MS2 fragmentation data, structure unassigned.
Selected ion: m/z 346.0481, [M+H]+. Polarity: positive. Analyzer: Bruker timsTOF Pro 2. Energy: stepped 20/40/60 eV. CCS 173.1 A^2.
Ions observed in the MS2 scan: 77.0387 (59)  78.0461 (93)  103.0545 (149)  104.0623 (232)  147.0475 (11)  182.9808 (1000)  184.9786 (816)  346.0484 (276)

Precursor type [M+H]+; M(neutral) = 346.0481 - 1.0073 = 345.0408 Da.
The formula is C14H20BrNO2S (+2.9 ppm, RDBE 5).
Annotated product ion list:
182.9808 C8H8Br+, loss of C6H13NO2S
104.0623 C8H8+, loss of C6H13BrNO2S
103.0545 C8H7+, loss of C6H14BrNO2S
78.0461 C6H6+, loss of C8H15BrNO2S
77.0387 C6H5+, loss of C8H16BrNO2S; phenyl
Assigned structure Cc1cc(CNCC2(CS(C)(=O)=O)CC2)ccc1Br; molecular formula C14H20BrNO2S.
